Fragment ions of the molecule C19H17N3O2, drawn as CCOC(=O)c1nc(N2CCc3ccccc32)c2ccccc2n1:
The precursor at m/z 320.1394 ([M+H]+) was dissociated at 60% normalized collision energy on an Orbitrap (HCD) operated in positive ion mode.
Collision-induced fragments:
91.0539 (15) 118.0647 (100) 219.0917 (4) 221.1074 (6) 231.0917 (9) 245.0949 (15) 246.1026 (34) 248.1182 (15)
